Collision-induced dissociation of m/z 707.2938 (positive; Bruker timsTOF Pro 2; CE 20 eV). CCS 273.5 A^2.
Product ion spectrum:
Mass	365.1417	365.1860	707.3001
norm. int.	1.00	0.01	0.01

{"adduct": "[2M+Na]+", "neutral_mass": "342.1514", "formula": "C18H22N4OS"}
